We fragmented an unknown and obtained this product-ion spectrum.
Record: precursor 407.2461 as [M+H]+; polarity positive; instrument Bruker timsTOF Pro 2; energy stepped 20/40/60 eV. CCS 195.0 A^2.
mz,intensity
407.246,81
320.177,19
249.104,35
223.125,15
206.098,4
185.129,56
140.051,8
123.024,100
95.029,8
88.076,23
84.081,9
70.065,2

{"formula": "C21H31FN4O3", "smiles": "CC(C)(CNC(=O)N1CCC(NC(=O)c2ccc(F)cc2)CC1)N1CCOCC1"}
